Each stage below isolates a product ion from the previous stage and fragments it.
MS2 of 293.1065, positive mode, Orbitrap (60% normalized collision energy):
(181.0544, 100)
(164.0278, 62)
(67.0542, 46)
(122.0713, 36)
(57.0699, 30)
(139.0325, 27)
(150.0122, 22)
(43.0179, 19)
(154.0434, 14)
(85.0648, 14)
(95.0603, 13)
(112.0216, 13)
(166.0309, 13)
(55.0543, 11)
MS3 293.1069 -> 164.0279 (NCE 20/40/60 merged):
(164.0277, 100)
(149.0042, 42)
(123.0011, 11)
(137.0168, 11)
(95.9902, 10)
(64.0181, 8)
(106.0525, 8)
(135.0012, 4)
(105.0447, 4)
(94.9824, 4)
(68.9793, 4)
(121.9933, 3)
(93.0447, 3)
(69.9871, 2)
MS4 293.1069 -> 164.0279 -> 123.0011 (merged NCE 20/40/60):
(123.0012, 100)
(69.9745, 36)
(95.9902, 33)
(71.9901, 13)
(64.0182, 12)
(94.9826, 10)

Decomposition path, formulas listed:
C13H17N4O2S+ -(C6H11NO2)-> C7H6N3S+ -(C2H3N)-> C5H3N2S+
The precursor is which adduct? [M+H]+
Neutral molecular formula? C13H16N4O2S
Annotated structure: Cn1cc(-c2csc(NC(=O)C3CCOCC3)n2)cn1
